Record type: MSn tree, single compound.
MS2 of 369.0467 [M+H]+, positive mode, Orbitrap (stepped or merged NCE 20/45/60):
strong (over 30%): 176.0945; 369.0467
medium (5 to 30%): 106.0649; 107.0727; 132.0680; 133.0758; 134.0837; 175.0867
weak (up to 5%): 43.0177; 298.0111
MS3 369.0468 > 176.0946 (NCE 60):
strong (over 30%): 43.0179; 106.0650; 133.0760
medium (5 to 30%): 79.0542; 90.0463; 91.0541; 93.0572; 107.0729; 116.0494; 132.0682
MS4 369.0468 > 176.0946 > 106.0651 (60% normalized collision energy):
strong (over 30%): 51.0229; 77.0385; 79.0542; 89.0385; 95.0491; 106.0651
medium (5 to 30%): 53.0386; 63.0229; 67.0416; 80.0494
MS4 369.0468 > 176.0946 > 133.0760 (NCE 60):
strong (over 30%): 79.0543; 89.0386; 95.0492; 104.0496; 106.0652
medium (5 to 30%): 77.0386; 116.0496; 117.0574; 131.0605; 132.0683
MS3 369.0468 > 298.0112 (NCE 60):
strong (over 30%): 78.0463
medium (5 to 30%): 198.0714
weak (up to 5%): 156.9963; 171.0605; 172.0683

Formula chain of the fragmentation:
C16H15ClFN2O3S+ -(C6H3ClFO2S)-> C10H12N2O+ -(C3H4NO)-> C7H8N+
C16H15ClFN2O3S+ -(C6H3ClFO2S)-> C10H12N2O+ -(C2H3O)-> C8H9N2+
C16H15ClFN2O3S+ -(C3H5NO)-> C13H10ClFNO2S+
Top-ranked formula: C16H14ClFN2O3S. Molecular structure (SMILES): O=S(=O)(Nc1ccc2c(c1)CN(C(C)=O)C2)c1cc(F)cc(Cl)c1.
